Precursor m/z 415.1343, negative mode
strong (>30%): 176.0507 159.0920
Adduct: [M+Cl]-
Neutral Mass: 380.1649
Formula: C21H21FN4O2
Fragments: 159.0920 C10H11N2-
Groups: lactam; urea; benzene ring; indole; aryl fluoride
Smiles: O=C(NCCc1c[nH]c2ccccc12)NC1CC(=O)N(c2ccc(F)cc2)C1
Instrument: Orbitrap ID-X
Collision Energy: NCE 60%
